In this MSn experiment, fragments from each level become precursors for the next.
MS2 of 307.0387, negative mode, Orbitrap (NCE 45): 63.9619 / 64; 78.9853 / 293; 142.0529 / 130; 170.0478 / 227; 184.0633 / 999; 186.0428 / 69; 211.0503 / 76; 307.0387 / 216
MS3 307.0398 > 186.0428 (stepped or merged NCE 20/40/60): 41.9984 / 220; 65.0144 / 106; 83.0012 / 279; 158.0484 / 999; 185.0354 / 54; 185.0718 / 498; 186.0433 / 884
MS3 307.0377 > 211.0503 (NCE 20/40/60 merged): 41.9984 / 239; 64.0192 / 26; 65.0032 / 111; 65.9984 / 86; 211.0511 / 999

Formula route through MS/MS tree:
C13H11N2O5S- -(C3H5O3S)-> C10H6N2O2-
C13H11N2O5S- -(CH4O3S)-> C12H7N2O2-
Question: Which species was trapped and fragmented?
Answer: [M-H]-
Question: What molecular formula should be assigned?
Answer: C13H12N2O5S
Question: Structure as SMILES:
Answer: COC(=O)c1c(S(C)(=O)=O)[nH]c(-c2ccccc2)nc1=O
